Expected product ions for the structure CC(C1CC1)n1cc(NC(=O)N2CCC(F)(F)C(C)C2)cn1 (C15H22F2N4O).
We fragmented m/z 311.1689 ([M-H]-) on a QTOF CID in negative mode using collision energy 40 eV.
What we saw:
msms <- data.frame(x = c(81.0329, 92.0507, 94.0660, 107.0125, 108.0202, 120.0455, 149.0721, 150.1033, 176.0828, 178.0779, 198.0848, 242.0978, 271.1561, 291.1626),
  rel = c(212, 43, 366, 260, 999, 493, 122, 144, 108, 31, 187, 48, 45, 40))
